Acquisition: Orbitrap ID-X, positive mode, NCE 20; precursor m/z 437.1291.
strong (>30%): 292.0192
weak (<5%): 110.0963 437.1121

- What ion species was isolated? [M+H]+
- what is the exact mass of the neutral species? 436.1224
- Formula: C21H25ClN2O4S
- Formula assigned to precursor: C21H26ClN2O4S+
- Which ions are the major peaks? 292.0192 C14H11ClNO2S+
- Which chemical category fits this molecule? Fatty acids and conjugates
- Any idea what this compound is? Tianeptine
- Predicted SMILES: CN1c2ccccc2C(NCCCCCCC(=O)O)c2ccc(Cl)cc2S1(=O)=O
